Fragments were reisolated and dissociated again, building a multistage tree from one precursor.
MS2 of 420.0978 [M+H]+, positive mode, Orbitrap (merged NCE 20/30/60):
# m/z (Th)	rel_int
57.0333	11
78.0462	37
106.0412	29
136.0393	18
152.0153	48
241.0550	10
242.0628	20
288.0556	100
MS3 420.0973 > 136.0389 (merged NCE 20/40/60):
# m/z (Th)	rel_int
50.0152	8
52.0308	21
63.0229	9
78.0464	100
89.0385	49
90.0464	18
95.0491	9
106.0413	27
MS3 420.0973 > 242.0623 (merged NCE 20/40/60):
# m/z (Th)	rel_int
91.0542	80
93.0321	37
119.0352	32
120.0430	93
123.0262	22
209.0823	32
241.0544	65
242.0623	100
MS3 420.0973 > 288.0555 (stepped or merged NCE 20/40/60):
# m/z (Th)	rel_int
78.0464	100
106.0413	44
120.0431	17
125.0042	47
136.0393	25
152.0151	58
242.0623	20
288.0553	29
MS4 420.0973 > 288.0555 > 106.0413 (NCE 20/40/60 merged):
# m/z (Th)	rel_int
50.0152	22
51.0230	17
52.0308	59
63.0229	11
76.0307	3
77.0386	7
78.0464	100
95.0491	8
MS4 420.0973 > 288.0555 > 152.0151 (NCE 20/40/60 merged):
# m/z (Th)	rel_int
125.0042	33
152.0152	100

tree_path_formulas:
C17H18N5O6S+ -(C10H12N4O4S)-> C7H6NO2+
C17H18N5O6S+ -(C5H8O4)-> C12H10N5O2S+ -(C5H4N5OS)-> C7H6O+
C17H18N5O6S+ -(C5H8O4)-> C12H10N5O2S+ -(C7H6NO2)-> C5H4N4S+
1. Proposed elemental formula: C17H17N5O6S
2. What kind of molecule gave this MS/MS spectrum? Nucleosides, nucleotides, and analogues / Purine nucleosides
3. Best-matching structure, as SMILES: O=[N+]([O-])c1ccc(CSc2ncnc3c2ncn3C2OC(CO)C(O)C2O)cc1
